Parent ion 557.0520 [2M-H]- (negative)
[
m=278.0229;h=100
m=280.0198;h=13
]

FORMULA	C13H10ClNO4
FRAGMENTS	278.0229 C13H9ClNO4-
INSTRUMENT	Bruker timsTOF Pro 2
COLLISION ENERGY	20 eV
CCS	225.7
